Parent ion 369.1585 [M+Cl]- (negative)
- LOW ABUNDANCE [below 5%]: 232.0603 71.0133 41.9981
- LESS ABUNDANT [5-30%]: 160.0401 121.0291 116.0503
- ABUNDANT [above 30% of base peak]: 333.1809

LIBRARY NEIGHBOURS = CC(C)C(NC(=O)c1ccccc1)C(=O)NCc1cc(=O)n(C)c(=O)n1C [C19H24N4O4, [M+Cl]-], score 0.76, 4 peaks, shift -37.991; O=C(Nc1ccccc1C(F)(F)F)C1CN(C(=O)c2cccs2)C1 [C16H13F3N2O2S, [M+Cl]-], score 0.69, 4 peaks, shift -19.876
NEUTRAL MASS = 334.1893
FORMULA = C18H26N2O4
DIAGNOSTIC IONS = 41.9981 = cyanate
CLASS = Amino acids, peptides, and analogues
GROUPS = carboxylic acid; amide; benzene ring
SMILES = OC(=O)CCC(NC(=O)c1ccccc1)C(=O)N(CCC)CCC
NAME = proglumide
INSTRUMENT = Orbitrap ID-X
COLLISION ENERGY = stepped or merged NCE 15/20/60
